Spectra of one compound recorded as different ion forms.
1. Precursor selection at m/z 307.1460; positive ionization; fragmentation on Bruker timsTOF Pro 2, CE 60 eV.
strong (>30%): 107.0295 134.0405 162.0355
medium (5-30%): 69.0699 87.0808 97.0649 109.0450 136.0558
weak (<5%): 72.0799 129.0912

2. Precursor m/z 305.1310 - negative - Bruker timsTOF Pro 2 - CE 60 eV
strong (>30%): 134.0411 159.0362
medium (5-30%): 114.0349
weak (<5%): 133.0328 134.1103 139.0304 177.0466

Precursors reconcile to 306.1387 from 307.1460 as [M+H]+; 306.1383 from 305.1310 as [M-H]-.
Formula	C16H19FN2O3
Fragments	from the [M+H]+ precursor, 162.0355 C9H5FNO+; 136.0558 C8H7FN+; 134.0405 C8H5FN+; 109.0450 C7H6F+; 69.0699 C5H9+
Smiles	CCC(C)(CC(=O)OC)NC(=O)c1c[nH]c2cc(F)ccc12
Name	methyl 3-[(6-fluoro-1H-indol-3-yl)formamido]-3-methylpentanoate
